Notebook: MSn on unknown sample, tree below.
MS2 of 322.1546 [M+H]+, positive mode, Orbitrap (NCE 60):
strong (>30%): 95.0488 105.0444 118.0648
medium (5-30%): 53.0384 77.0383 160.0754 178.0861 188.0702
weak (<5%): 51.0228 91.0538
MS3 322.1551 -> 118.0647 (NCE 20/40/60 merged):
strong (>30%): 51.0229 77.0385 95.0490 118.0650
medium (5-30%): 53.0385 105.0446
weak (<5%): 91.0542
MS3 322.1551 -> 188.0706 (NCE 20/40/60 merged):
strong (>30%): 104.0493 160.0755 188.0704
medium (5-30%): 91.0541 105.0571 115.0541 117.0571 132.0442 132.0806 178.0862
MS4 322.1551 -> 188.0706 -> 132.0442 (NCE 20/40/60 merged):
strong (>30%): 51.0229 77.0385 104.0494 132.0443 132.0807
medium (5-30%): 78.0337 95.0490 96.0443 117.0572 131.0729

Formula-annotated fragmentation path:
C19H20N3O2+ -(C11H12N2O2)-> C8H8N+
C19H20N3O2+ -(C8H10N2)-> C11H10NO2+ -(C3H4O)-> C8H6NO+
Question: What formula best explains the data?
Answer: C19H19N3O2
Question: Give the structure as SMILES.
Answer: CC(=NNC(=O)c1cccc(N2CCCC2=O)c1)c1ccccc1
